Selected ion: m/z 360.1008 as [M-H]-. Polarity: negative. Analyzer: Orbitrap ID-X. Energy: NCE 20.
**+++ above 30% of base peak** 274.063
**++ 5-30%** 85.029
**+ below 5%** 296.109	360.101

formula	C19H20ClNO4
fragments	274.063 C15H13ClNO2-, 85.029 C4H5O2-
class	Benzenoids > Benzene and substituted derivatives > Phenoxyacetic acid derivatives
smiles	CC(C)(Oc1ccc(CCNC(=O)c2ccc(Cl)cc2)cc1)C(=O)O
name	bezafibrate
